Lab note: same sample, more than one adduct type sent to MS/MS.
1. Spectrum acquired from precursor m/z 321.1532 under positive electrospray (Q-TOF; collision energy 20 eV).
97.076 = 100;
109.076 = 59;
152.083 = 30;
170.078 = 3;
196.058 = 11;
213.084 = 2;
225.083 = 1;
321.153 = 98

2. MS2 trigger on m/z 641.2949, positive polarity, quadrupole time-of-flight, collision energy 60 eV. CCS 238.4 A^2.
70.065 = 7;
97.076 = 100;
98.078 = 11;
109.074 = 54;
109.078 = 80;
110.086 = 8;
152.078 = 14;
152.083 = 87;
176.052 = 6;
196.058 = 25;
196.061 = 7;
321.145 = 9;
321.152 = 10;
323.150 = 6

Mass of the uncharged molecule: 320.1459 from 321.1532 as [M+H]+, 320.1438 from 641.2949 as [2M+H]+.
Neutral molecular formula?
C16H18F2N4O
Write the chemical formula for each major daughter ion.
from the [M+H]+ precursor, 196.058 C10H8F2NO+, 170.078 C9H10F2N+, 152.083 C7H10N3O+, 109.076 C6H9N2+, 97.076 C5H9N2+
Report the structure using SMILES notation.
Cc1n[nH]c(C)c1CNC(=O)N1CCc2c(F)cc(F)cc2C1
Which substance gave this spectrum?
N-[(3,5-dimethyl-1H-pyrazol-4-yl)methyl]-5,7-difluoro-1,2,3,4-tetrahydroisoquinoline-2-carboxamide
